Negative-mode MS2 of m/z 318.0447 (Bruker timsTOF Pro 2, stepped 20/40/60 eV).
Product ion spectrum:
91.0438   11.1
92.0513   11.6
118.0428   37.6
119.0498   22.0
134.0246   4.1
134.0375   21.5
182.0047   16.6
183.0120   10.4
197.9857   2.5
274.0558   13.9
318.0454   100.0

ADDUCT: [M-H]-
PRECURSOR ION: C15H12NO5S-
FORMULA: C15H13NO5S
SMILES: O=C(O)c1cccc(NS(=O)(=O)c2ccc3c(c2)CCO3)c1
NAME: 3-(2,3-dihydro-1-benzofuran-5-sulfonamido)benzoic acid
